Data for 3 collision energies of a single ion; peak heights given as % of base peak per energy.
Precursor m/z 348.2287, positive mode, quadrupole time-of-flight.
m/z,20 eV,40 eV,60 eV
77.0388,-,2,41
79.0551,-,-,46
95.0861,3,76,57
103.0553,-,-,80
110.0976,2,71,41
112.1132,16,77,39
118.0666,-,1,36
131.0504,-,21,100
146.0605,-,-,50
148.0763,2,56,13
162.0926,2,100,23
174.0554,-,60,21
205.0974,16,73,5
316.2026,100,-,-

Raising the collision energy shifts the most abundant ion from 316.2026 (C18H26N3O2+) to 131.0504 (C9H7O+).
1. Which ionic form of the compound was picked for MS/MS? [M+H]+
2. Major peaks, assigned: 316.2026 C18H26N3O2+; 205.0974 C11H13N2O2+; 174.0554 C10H8NO2+; 162.0926 C10H12NO+; 148.0763 C9H10NO+; 146.0605 C9H8NO+; 131.0504 C9H7O+; 118.0666 C8H8N+
3. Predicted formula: C19H29N3O3
4. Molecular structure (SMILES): O=C(NC)c1cccc(CCNC(=O)N2CCCC(C)(OC)CC2)c1
